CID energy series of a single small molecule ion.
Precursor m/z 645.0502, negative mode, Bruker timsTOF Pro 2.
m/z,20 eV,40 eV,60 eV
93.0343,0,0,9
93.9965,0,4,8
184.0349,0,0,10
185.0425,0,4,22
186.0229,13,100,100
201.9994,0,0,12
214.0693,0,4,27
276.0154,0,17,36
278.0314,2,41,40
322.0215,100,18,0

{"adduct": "[2M-H]-", "fragments": "322.0215 C14H12NO4S2-, 278.0314 C13H12NO2S2-", "formula": "C14H13NO4S2", "name": "2-{[4-(methylsulfamoyl)phenyl]sulfanyl}benzoic acid", "smiles": "CNS(=O)(=O)c1ccc(Sc2ccccc2C(=O)O)cc1"}
